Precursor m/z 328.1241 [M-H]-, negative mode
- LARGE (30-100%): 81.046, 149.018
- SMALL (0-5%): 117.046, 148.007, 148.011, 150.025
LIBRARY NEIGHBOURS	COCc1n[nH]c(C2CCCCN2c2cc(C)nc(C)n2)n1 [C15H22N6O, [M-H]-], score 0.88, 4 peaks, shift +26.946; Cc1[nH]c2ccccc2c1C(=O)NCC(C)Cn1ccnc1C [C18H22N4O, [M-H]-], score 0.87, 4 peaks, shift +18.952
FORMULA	C16H19N5OS
PRECURSOR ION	C16H18N5OS-
SMILES	c12ccccc1sc(NCCNC(=O)c1cc(C)nn1CC)n2
INSTRUMENT	Bruker timsTOF Pro 2
COLLISION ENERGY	60 eV
CCS	177.6
